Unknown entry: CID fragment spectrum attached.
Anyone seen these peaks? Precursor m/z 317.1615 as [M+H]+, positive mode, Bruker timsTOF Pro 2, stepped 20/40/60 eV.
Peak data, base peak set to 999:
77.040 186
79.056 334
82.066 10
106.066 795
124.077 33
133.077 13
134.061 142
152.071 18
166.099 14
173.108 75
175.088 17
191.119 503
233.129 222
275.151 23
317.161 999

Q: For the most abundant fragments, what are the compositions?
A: 233.129 C13H17N2O2+, 191.119 C11H15N2O+, 134.061 C8H8NO+, 106.066 C7H8N+, 77.040 C6H5+
Q: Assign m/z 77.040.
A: C6H5+
Q: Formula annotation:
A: C16H20N4O3
Q: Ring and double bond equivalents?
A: 9
Q: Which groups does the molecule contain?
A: amide; pyridine; morpholine
Q: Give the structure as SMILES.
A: CCc1cccc(C(=O)N2CC(C)OC(c3nnc(C)o3)C2)n1
